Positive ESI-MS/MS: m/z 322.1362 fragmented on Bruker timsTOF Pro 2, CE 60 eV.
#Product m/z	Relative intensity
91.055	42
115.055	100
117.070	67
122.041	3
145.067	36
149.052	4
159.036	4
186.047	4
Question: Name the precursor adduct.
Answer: [M+H]+
Question: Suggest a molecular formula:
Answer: C19H16FN3O
Question: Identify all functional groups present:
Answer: amide, benzene ring, pyrazole, aryl fluoride
Question: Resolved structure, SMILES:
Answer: C1Cc2ccc(C(=O)Nc3c[nH]nc3-c3ccccc3F)cc2C1
